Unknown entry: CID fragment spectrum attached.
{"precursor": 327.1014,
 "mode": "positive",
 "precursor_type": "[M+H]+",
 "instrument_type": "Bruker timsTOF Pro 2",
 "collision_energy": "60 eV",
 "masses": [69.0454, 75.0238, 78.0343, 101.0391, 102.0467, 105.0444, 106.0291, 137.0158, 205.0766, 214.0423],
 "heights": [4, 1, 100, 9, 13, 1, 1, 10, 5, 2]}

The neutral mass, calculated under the [M+H]+ assumption, is 327.1014 - 1.0073 = 326.0941 Da.
Elemental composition C17H15ClN4O (+2.1 ppm, RDBE 12), picked from 75 formulas within 10 ppm.
So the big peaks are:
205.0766 C14H9N2+, loss of C3H7ClN2O
137.0158 C8H6Cl+, loss of C9H10N4O
102.0467 C8H6+, loss of C9H10ClN4O
101.0391 C8H5+, loss of C9H11ClN4O
78.0343 C5H4N+, loss of C12H12ClN3O
69.0454 C3H5N2+, loss of C14H11ClN2O
The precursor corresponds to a C17H15ClN4O species with structure O=C(NCC(c1ccc(Cl)cc1)n1ccnc1)c1ccccn1.
